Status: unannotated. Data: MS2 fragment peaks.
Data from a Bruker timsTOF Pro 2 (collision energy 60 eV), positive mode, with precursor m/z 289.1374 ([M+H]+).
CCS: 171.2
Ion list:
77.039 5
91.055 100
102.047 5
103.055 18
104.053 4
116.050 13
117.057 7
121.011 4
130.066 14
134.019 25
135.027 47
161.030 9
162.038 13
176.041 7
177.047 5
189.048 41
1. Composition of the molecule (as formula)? C16H20N2OS
2. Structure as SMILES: c1cccc(-c2cnc(N3CCC(CCO)CC3)s2)c1
